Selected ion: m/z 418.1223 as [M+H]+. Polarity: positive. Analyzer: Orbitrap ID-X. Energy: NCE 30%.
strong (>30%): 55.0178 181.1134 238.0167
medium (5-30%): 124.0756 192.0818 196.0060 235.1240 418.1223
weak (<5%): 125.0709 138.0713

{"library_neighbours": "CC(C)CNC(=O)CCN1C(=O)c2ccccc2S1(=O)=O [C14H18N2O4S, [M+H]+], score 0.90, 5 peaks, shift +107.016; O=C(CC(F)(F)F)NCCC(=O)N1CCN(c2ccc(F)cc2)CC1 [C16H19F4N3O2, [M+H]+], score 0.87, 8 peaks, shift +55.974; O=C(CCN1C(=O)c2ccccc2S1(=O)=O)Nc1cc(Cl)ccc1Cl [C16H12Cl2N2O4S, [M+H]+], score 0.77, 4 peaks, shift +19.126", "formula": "C20H20FN3O4S", "rdbe": "12", "smiles": "c1ccc2c(c1)C(=O)N(CCC(=O)N1CCN(c3ccccc3F)CC1)S2(=O)=O"}
